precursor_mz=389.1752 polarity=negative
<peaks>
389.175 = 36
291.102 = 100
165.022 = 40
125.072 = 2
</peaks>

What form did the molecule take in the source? [M-H]-
Monoisotopic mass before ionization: 390.1823
Best-fit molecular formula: C20H27ClN4O2
Groups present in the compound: amide, benzene ring, pyrrolidine, imidazole, aryl chloride
Q: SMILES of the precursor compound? Cn1c(CNC(=O)C2CCCN2C(=O)CC(C)(C)C)nc2cccc(Cl)c21
Which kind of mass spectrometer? Bruker timsTOF Pro 2
Energy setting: 20/40/60 eV combined
Collision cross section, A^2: 195.8
